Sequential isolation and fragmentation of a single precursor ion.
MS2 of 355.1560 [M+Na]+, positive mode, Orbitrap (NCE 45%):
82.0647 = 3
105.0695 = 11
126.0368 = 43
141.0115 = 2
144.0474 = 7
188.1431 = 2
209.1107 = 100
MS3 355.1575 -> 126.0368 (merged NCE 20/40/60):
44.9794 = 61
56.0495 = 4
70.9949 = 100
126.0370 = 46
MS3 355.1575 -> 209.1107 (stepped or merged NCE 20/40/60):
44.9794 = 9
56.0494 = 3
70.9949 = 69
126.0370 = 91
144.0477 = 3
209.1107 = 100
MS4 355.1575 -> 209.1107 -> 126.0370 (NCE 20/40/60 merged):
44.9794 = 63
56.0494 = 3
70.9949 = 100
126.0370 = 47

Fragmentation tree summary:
C17H24N4NaOS+ -(C11H16N3NaO)-> C6H8NS+
C17H24N4NaOS+ -(C6H7N2NaO)-> C11H17N2S+ -(C5H9N)-> C6H8NS+
1. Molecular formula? C17H24N4OS
2. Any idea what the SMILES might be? CCc1nc(CN2CCCCC2c2nnc(C3CCC3)o2)cs1
